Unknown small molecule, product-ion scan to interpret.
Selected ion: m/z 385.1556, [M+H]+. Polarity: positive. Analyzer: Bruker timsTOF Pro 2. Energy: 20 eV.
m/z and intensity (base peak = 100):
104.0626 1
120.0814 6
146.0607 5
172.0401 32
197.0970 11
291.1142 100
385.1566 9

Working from [M+H]+: M = 385.1556 - 1.0073 = 384.1483 Da.
Within 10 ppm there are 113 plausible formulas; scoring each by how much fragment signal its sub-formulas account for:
C17H26ClN4O2P +0.3 ppm, 100%
C21H21FN2O4 -0.6 ppm, 100%
C24H20N2O3 +2.4 ppm, 100%
C14H18F2N8O3 +3.5 ppm, 100%
Result: C24H20N2O3 (+2.4 ppm, RDBE 16). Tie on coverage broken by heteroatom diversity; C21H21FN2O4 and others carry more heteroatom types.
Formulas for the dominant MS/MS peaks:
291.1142 C18H15N2O2+, loss of C6H6O
197.0970 C14H13O+, loss of C10H8N2O2
172.0401 C10H6NO2+, loss of C14H15NO
146.0607 C9H8NO+, loss of C15H13NO2
120.0814 C8H10N+, loss of C16H11NO3
All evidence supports C24H20N2O3 with the connectivity O=C(NCc1ccc(COc2ccccc2)cc1)c1c[nH]c(=O)c2ccccc12.
